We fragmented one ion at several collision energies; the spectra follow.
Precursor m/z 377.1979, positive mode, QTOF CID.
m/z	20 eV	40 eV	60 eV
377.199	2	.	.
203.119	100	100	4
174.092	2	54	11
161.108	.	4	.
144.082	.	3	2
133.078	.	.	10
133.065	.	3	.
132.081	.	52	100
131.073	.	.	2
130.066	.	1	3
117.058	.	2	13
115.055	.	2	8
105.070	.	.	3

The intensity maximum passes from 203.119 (C12H15N2O+) at low energy to 132.081 (C9H10N+) at high energy.
Q: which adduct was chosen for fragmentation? [M+H]+
Q: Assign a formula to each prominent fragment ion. 203.119 C12H15N2O+, 174.092 C11H12NO+, 133.078 C8H9N2+, 132.081 C9H10N+, 117.058 C8H7N+
Formula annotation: C22H24N4O2
Putative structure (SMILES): C1Cc2c(cccc2NC(C)=O)CN1Cc1nc(-c2ccc(CC)cc2)no1
